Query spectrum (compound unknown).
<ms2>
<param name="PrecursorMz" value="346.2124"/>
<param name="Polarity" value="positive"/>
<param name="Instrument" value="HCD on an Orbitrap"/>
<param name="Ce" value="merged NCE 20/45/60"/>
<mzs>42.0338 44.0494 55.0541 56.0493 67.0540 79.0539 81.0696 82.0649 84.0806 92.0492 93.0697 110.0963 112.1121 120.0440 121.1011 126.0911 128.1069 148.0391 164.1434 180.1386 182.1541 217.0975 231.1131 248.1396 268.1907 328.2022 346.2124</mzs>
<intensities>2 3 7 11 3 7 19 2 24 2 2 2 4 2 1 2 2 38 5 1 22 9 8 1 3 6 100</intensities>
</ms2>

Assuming [M+H]+, subtracting the adduct gives 346.2124 - 1.0073 = 345.2051 Da for the neutral.
How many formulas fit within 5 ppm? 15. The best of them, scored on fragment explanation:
C19H27N3O3 -0.3 ppm, 99%
C14H28ClN7O +2.1 ppm, 73%
C12H27N9OS -2.3 ppm, 77%
C19H27N3O3 accounts for the largest share of fragment intensity and is selected (-0.3 ppm, RDBE 8).
Peak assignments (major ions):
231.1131 C13H15N2O2+, loss of C6H13NO
217.0975 C12H13N2O2+, loss of C7H15NO
182.1541 C11H20NO+, loss of C8H8N2O2
148.0391 C8H6NO2+, loss of C11H22N2O
84.0806 C5H10N+, loss of C14H18N2O3; tetrahydropyridinium (piperidine type)
81.0696 C6H9+, loss of C13H19N3O3
56.0493 C3H6N+, loss of C16H22N2O3
Answer: C19H27N3O3, NC(=O)c1cccc(C(=O)NC2CCN(C3CCCCC3O)CC2)c1
